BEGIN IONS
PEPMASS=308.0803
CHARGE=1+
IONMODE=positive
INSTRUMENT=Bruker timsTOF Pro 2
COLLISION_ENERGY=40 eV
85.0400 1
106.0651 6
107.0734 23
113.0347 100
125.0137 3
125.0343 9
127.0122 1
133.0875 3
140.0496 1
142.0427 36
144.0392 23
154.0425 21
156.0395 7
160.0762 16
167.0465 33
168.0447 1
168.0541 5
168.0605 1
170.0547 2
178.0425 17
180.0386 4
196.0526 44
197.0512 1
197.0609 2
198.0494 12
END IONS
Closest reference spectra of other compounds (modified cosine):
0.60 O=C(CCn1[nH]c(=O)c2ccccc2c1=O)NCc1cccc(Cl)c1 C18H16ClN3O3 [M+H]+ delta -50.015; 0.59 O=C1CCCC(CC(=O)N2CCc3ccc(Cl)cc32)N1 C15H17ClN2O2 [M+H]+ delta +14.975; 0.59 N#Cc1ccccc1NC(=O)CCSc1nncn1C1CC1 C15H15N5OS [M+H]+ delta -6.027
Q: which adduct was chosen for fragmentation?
[M+H]+
Formula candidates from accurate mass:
C10H15FN3O5P (-1.0 ppm), C14H14ClN3O3 (+2.1 ppm), C8H15F2NO9 (+5.0 ppm), C12H18FNO3S2 (+5.9 ppm); 61 CHNOPSFCl formulas within 10 ppm
Formula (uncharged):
C14H14ClN3O3
Which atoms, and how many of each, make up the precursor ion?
C14H15ClN3O3+
Determine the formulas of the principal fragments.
196.0526 C10H11ClNO+, 178.0425 C10H9ClN+, 160.0762 C10H10NO+, 154.0425 C8H9ClN+, 142.0427 C7H9ClN+, 125.0343 C5H5N2O2+, 113.0347 C4H5N2O2+, 107.0734 C7H9N+
Which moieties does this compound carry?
amide; benzene ring; aryl chloride
What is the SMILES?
Cc1ccc(NC(=O)CCn2[nH]c(=O)ccc2=O)cc1Cl
State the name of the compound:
N-(3-chloro-4-methylphenyl)-3-(3,6-dioxo-1,2,3,6-tetrahydropyridazin-1-yl)propanamide
